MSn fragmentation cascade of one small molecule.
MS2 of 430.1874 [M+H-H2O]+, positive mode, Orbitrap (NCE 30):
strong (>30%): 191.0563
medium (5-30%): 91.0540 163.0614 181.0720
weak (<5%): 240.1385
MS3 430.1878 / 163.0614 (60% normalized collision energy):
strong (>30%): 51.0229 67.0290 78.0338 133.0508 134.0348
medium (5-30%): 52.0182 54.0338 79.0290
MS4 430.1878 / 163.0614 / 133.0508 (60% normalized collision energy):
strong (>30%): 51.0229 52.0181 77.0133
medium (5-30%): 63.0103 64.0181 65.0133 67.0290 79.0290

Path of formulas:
C24H24N5O3+, minus C17H17NO2 gives C7H7N4O+, minus CH2O gives C6H5N4+
Formula: C24H25N5O4
Smiles: COc1cccc(C(O)CN(Cc2ccccc2)C(=O)Cn2cnc3c(cnn3C)c2=O)c1
